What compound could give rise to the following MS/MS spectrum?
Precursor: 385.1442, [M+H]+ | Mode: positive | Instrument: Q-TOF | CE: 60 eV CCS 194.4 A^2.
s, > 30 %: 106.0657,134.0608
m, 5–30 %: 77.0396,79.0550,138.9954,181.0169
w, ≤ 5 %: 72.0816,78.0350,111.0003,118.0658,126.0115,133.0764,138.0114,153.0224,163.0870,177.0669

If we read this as [M+H]+, the neutral should be 385.1442 - 1.0073 = 384.1369 Da.
Of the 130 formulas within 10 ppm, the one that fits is C20H21ClN4O2 (+4.2 ppm, RDBE 12).
Interpretation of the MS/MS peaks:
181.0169 C8H6ClN2O+, loss of C12H16N2O
134.0608 C8H8NO+, loss of C12H14ClN3O
111.0003 C6H4Cl+, loss of C14H18N4O2
106.0657 C7H8N+, loss of C13H14ClN3O2
79.0550 C6H7+, loss of C14H15ClN4O2
78.0350 C5H4N+, loss of C15H18ClN3O2
77.0396 C6H5+, loss of C14H17ClN4O2; phenyl
Interpreted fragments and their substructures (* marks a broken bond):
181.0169 *c1nnc(-c2ccccc2Cl)o1
134.0608 *C(=O)Cc1cnccc1C
111.0003 *c1ccccc1Cl
106.0657 *Cc1cnccc1C
Taken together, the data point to Cc1ccncc1CC(=O)N(Cc1nnc(-c2ccccc2Cl)o1)C(C)C (C20H21ClN4O2).
